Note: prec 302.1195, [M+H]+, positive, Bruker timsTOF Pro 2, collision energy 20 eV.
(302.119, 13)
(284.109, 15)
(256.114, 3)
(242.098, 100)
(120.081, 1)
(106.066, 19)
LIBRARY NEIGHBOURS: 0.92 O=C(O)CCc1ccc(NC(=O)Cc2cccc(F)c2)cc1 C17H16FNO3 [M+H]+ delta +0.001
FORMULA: C17H16FNO3
RDBE: 10
GROUPS: carboxylic acid; amide; benzene ring; aryl fluoride
SMILES: O=C(O)CCc1ccc(NC(=O)Cc2ccc(F)cc2)cc1
